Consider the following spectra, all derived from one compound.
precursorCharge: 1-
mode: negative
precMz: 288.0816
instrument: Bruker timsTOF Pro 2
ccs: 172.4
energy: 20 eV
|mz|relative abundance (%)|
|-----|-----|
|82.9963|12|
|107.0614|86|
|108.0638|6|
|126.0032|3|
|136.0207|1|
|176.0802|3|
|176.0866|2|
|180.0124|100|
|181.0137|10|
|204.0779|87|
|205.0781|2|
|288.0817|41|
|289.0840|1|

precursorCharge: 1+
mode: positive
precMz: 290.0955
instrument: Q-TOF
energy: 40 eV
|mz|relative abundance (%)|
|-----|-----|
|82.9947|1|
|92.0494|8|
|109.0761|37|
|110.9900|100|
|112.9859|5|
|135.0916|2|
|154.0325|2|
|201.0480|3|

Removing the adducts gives 289.0889 from 288.0816 as [M-H]-; 289.0882 from 290.0955 as [M+H]+.
- Give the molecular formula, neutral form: C14H15N3O2S
- Major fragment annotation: from the [M+H]+ precursor, 110.9900 C5H3OS+; 109.0761 C6H9N2+; 92.0494 C6H6N+
- 2D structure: c1cc(C)cc(NC(=O)C(C)NC(=O)c2cccs2)n1
